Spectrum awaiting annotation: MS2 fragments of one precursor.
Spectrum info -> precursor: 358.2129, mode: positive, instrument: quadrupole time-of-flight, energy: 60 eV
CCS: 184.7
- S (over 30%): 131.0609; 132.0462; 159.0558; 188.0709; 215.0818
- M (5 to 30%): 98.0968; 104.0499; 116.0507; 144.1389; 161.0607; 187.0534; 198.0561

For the [M+H]+ case the neutral comes to 358.2129 - 1.0073 = 357.2056 Da.
Got 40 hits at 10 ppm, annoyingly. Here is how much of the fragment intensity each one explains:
C13H27N9OS -0.9 ppm, 77%
C20H27N3O3 +1.1 ppm, 86%
C16H31F3NO2P +3.3 ppm, 58%
C15H28ClN7O +3.5 ppm, 57%
C16H23N9O +8.6 ppm, 76%
Result: C20H27N3O3 explains the most MS/MS signal at +1.1 ppm, RDBE 9.
Which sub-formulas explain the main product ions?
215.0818 C12H11N2O2+, loss of C8H17NO
198.0561 C12H8NO2+, loss of C8H20N2O
159.0558 C9H7N2O+, loss of C11H21NO2
144.1389 C8H18NO+, loss of C12H10N2O2
131.0609 C8H7N2+, loss of C12H21NO3
98.0968 C6H12N+, loss of C14H16N2O3
Final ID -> CCOCC1CCCN(Cc2c[nH]nc2-c2ccc3c(c2)OCCO3)C1 | C20H27N3O3
